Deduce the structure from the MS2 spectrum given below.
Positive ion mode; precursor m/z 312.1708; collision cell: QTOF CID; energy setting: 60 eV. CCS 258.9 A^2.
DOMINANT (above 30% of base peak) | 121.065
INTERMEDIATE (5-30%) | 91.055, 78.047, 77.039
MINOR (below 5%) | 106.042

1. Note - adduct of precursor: [M+H]+
2. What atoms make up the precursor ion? C18H22N3O2+
3. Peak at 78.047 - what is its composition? C6H6+
4. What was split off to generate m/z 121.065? C10H13N3O
5. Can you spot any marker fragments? 121.065 = methoxybenzyl; 91.055 = benzyl/tropylium; 77.039 = phenyl
6. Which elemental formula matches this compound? C18H21N3O2
7. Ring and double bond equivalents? 10
8. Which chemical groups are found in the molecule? amide; methoxy; benzene ring; pyrazole
9. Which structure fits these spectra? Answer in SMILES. COc1ccc(Cn2nccc2NC(=O)CC2C=CCC2)cc1
